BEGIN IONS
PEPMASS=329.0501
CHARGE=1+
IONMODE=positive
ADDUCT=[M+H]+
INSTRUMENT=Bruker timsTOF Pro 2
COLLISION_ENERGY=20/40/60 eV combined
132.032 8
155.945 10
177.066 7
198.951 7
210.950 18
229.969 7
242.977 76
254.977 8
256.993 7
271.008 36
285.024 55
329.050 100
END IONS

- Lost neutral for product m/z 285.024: C2H4O
- Provide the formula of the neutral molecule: C13H17BrN2O3
- What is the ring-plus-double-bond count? 6
- Contained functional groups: ester, methoxy, aniline nitrogen, pyridine, aryl bromide
- Deduced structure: COC(=O)c1ccnc(N2CCCOC(C)C2)c1Br
